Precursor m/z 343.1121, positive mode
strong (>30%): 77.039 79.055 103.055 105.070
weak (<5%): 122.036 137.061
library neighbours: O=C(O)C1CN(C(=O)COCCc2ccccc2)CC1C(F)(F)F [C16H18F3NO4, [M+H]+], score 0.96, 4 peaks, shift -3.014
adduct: [M+H]+
formula: C18H18N2O3S
precursor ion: C18H19N2O3S+
fragments: 122.036 C7H6O2+, 105.070 C8H9+, 103.055 C8H7+, 79.055 C6H7+, 77.039 C6H5+
diagnostic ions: 77.039 = phenyl
smiles: COc1cc(OC)cc(-c2nnc(SCCc3ccccc3)o2)c1
instrument: Bruker timsTOF Pro 2
collision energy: 60 eV
ccs: 181.4
